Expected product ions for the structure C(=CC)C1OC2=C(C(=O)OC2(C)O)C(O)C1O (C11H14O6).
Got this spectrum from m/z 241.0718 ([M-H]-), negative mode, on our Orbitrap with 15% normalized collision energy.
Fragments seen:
69.0342 = 68 <C4H5O-> / 83.0499 = 231 <C5H7O-> / 85.0291 = 119 <C4H5O2-> / 99.0448 = 250 <C5H7O2-> / 113.0241 = 1000 <C5H5O3-> / 127.0397 = 71 <C6H7O3-> / 157.0139 = 165 <C6H5O5-> / 241.0707 = 141 <C11H13O6->
